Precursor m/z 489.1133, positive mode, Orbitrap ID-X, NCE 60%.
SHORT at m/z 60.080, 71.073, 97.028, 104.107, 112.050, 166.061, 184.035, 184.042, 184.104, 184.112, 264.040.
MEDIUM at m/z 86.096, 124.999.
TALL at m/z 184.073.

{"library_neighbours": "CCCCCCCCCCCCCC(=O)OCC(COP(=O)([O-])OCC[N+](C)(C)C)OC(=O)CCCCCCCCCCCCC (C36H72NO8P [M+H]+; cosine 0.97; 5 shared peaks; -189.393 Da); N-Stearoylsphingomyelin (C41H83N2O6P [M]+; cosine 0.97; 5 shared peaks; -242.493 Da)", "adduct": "[M]+", "formula": "C14H27N4O11P2+", "class": "Pyrimidine nucleotides / Pyrimidine ribonucleotides", "smiles": "C[N+](C)(C)CCOP(=O)(O)OP(=O)(O)OCC1OC(n2ccc(N)nc2=O)C(O)C1O", "name": "CDP-choline", "reported_from": "Homo sapiens, Caenorhabditis elegans"}
